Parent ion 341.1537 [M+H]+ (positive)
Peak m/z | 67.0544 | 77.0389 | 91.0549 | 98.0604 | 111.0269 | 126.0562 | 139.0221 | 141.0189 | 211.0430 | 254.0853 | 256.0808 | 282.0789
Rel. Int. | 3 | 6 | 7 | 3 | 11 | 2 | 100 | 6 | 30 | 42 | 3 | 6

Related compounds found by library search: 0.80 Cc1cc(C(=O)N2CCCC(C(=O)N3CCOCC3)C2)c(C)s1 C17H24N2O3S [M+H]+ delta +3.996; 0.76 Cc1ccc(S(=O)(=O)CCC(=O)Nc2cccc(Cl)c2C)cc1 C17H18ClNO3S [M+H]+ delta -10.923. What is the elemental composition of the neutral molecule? C16H24N2O4S. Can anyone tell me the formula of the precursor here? C16H25N2O4S+. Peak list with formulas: 282.0789 C13H16NO4S+; 254.0853 C12H16NO3S+; 211.0430 C10H11O3S+; 139.0221 C7H7OS+; 111.0269 C6H7S+; 91.0549 C7H7+; 77.0389 C6H5+. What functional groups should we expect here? amide; sulfone; benzene ring. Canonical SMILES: CCCNC(=O)C(C)NC(=O)CCS(=O)(=O)c1ccc(C)cc1. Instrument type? Bruker timsTOF Pro 2. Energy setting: stepped 20/40/60 eV. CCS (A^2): 181.3.
